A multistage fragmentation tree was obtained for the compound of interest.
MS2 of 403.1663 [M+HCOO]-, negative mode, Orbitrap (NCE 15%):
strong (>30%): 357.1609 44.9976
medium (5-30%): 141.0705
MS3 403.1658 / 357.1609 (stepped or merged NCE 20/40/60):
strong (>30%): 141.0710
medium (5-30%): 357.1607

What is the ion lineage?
C24H23N2O4-, minus CH2O2 gives C23H21N2O2-
What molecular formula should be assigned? C23H22N2O2. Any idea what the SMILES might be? O=C(Cc1cccc2ccccc12)Nc1cccc(N2CCCCC2=O)c1.
